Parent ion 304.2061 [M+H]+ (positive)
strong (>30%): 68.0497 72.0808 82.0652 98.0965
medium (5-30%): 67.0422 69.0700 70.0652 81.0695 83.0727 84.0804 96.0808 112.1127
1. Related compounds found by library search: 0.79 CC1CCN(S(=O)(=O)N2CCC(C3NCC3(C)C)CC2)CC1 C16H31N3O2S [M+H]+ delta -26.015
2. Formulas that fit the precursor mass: C22H25N (+0.4 ppm), C9H24F3N7O (-2.0 ppm), C14H29N3O2S (+2.6 ppm), C15H30NO3P (+8.2 ppm), C14H26FN3O3 (+9.9 ppm); 10 CHNOPSFCl formulas within 10 ppm
3. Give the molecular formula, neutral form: C14H29N3O2S
4. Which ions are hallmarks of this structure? 84.0804 = tetrahydropyridinium (piperidine type); 70.0652 = pyrrolinium (proline/pyrrolidine immonium)
5. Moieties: tertiary amine; sulfonamide; piperidine; pyrrolidine
6. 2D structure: N1(S(=O)(=O)N2CCCC(C)C2)CCC(CN(C)CC)C1
7. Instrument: Bruker timsTOF Pro 2
8. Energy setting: 60 eV
9. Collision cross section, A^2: 169.1
